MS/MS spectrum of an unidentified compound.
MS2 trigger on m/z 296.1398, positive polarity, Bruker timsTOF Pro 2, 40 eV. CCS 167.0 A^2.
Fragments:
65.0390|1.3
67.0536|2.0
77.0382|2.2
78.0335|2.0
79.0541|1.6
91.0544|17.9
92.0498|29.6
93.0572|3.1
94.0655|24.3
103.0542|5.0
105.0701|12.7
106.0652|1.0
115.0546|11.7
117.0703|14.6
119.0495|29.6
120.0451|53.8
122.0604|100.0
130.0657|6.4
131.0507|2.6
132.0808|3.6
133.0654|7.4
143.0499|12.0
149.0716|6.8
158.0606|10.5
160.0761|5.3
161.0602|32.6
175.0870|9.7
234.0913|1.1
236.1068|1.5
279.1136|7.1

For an [M+H]+ ion, the uncharged species has mass 296.1398 - 1.0073 = 295.1325 Da.
Entry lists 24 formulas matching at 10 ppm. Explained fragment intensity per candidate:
C17H17N3O2 +1.5 ppm, 98%
C14H18FN3O3 -2.4 ppm, 97%
C15H22NO3P -4.1 ppm, 92%
C12H18ClN7 +4.4 ppm, 89%
C14H21N3O2S -9.9 ppm, 96%
Equal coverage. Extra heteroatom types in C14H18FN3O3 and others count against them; C17H17N3O2 stands (+1.5 ppm, RDBE 11).
Proposed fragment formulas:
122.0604 C7H8NO+, loss of C10H10N2O
120.0451 C7H6NO+, loss of C10H12N2O
119.0495 C8H7O+, loss of C9H11N3O
94.0655 C6H8N+, loss of C11H10N2O2
92.0498 C6H6N+, loss of C11H12N2O2
Suggested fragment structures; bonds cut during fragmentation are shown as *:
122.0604 *C(=O)c1ccc(C)nc1
120.0451 *C(=O)c1ccc(C)nc1
94.0655 *c1ccc(C)nc1
92.0498 *c1ccc(C)nc1
Structure: Cc1ccc(C(=O)N2CCc3c(cccc3C(N)=O)C2)cn1 (C17H17N3O2).
